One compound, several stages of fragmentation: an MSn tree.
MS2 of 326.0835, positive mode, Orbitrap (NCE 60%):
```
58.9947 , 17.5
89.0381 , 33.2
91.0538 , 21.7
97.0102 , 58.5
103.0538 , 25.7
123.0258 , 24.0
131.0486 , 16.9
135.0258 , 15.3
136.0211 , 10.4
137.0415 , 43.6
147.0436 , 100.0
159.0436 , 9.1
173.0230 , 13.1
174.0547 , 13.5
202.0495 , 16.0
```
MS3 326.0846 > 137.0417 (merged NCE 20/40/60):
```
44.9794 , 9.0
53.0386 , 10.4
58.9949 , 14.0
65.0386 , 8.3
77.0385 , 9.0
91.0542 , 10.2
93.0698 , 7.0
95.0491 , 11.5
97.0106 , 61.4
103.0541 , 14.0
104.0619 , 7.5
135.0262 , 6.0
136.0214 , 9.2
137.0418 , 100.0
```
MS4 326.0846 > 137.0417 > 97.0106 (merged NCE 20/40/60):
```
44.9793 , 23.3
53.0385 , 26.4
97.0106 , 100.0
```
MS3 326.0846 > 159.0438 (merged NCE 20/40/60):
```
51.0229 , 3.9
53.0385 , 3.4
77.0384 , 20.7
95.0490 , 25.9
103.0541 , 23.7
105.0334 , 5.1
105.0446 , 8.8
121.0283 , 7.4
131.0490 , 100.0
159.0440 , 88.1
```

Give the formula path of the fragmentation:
C18H16NO3S+ -(C10H7NO3)-> C8H9S+ -(C3H4)-> C5H5S+
Precursor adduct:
[M+H]+
Which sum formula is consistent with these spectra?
C18H15NO3S
Top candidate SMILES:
o1c(C(=O)N2CCC(c3cccs3)C2)cc(=O)c2ccccc12
